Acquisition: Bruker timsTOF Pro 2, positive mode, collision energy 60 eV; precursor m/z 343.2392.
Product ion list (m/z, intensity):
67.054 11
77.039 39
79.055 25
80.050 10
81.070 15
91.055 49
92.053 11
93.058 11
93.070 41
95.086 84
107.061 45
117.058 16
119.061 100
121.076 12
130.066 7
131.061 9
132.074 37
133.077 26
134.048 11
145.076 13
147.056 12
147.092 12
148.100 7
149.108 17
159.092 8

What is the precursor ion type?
[M+H]+
Empirical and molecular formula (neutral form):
C21H30N2O2
Any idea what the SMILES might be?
CC1CN(c2ccccc2NC(=O)CC(C2CC2)C2CC2)CC(C)O1
